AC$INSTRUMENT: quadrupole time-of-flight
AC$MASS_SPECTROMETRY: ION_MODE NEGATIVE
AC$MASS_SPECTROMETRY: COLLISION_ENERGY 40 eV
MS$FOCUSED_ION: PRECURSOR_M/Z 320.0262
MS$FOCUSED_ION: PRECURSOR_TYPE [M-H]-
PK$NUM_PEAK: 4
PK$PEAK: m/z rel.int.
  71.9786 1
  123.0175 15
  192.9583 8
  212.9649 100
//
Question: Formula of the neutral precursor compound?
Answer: C10H10F3N5S2
Question: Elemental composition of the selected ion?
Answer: C10H9F3N5S2-
Question: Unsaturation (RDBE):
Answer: 7
Question: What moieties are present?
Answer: thioether; pyridine; trifluoromethyl
Question: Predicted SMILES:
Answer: Nc1cccc(CSc2nnc(NCC(F)(F)F)s2)n1
